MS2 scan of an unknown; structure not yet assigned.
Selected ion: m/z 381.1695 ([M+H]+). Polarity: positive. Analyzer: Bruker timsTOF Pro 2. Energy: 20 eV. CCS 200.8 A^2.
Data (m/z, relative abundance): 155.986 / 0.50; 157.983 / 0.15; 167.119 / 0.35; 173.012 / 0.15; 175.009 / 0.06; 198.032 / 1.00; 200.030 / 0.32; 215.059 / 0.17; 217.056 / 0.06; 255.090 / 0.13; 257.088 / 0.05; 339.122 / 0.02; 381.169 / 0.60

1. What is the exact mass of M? 380.1615
2. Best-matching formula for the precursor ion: C18H26ClN4O3+
3. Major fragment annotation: 255.090 C12H16ClN2O2+; 215.059 C9H12ClN2O2+; 198.032 C9H9ClNO2+; 173.012 C6H6ClN2O2+; 167.119 C9H15N2O+; 155.986 C6H3ClNO2+
4. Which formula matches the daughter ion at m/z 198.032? C9H9ClNO2+
5. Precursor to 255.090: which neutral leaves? C6H10N2O
6. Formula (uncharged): C18H25ClN4O3
7. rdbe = 8
8. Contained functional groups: amide; pyridine; aryl chloride
9. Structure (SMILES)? CC(C)Oc1ncc(C(=O)NC(C)(C)c2noc(C(C)(C)C)n2)cc1Cl
